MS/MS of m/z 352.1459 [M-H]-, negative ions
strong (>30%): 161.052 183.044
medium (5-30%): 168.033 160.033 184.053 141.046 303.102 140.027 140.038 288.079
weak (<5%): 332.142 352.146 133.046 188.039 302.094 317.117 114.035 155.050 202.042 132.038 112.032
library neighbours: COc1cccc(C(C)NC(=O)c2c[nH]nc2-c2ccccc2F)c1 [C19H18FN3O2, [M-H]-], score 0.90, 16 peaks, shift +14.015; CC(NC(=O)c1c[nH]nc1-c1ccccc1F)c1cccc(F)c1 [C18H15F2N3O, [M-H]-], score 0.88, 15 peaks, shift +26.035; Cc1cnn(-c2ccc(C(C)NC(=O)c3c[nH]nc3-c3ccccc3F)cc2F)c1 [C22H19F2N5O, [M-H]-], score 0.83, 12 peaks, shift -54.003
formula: C20H20FN3O2
fragments: 332.142 C20H18N3O2-, 303.102 C18H13N3O2-, 288.079 C17H10N3O2-, 168.033 C10H4N2O-, 161.052 C9H6FN2-, 141.046 C9H5N2-, 140.038 C9H4N2-
rdbe: 12
groups: amide, benzene ring, pyrazole, aryl fluoride
name: N-[1-(3-ethoxyphenyl)ethyl]-3-(2-fluorophenyl)-1H-pyrazole-4-carboxamide
smiles: c1(F)ccccc1-c1n[nH]cc1C(=O)NC(C)c1cccc(OCC)c1
instrument: Bruker timsTOF Pro 2
collision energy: 40 eV
ccs: 186.7
